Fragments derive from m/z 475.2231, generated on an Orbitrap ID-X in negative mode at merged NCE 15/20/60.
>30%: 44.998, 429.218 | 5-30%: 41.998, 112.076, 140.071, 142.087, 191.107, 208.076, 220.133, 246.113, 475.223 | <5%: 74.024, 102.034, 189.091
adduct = [M+HCOO]-
candidate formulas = C27H30N2O3 (-1.7 ppm), C20H27FN8O2 (+1.9 ppm), C16H32F2N4O7 (+2.3 ppm), C19H32ClFN6O2 (-2.4 ppm), C23H26N8O (+4.5 ppm); 56 CHNOPSFCl formulas within 5 ppm
formula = C27H30N2O3
diagnostic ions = 41.998 = cyanate
smiles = O=C(NCC(O)(c1ccccc1)C1CCOCC1)NC(c1ccccc1)c1ccccc1
